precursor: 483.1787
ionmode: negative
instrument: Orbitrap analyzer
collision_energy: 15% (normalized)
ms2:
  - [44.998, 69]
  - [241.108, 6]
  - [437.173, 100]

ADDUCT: [M+HCOO]-
NEUTRAL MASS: 438.1804
CANDIDATE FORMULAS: C25H22N6O2 (+0.2 ppm), C17H32ClN4O5P (+1.4 ppm), C17H31F4O6P (+2.4 ppm), C14H24F2N8O6 (+4.1 ppm), C16H30N4O8S (+4.7 ppm); 96 CHNOPSFCl formulas within 5 ppm
FORMULA: C25H22N6O2
PRECURSOR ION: C26H23N6O4-
FRAGMENTS: 437.173 C25H21N6O2-
RDBE: 18
SMILES: c1cccc(OC)c1-n1nnc(C(=O)NCCc2c[nH]c3ccccc23)c1-c1ccccn1
